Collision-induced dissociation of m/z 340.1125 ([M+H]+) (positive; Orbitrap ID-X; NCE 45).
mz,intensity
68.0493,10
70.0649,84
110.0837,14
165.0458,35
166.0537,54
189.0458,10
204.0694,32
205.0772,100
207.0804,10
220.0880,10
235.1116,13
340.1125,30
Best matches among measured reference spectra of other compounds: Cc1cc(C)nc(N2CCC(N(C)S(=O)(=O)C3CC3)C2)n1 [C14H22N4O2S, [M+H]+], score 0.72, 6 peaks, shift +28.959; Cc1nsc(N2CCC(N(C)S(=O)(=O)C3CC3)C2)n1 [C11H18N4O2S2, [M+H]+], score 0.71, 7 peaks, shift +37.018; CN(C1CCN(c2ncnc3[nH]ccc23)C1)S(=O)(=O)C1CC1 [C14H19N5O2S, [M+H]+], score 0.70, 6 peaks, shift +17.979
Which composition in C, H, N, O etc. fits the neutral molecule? C15H18FN3O3S
Label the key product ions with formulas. 205.0772 C11H10FN2O+; 165.0458 C8H6FN2O+; 70.0649 C4H8N+
From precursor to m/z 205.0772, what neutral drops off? C4H9NO2S
Structure, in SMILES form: CN(C1CCN(c2nc3ccc(F)cc3o2)C1)S(=O)(=O)C1CC1
Chemical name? N-[1-(6-fluoro-1,3-benzoxazol-2-yl)pyrrolidin-3-yl]-N-methylcyclopropanesulfonamide
